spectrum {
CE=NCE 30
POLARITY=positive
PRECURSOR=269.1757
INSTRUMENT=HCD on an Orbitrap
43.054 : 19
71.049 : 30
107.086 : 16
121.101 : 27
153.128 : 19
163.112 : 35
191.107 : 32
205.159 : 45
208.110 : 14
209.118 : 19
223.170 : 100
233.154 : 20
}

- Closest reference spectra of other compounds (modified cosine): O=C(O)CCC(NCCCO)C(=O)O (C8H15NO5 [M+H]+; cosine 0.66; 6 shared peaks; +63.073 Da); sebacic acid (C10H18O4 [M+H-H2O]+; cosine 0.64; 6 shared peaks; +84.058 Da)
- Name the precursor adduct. [M+H]+
- Neutral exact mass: 268.1675
- Which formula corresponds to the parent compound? C15H24O4
- Which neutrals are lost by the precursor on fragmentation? CH2O2 (formic acid (or H2O + CO)) to 223.170
- Total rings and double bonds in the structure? 4
- Chemical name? Acoric acid
- Compound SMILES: CC(C)C(=O)C1(C(C)CC(=O)O)CCC(C)C(=O)C1
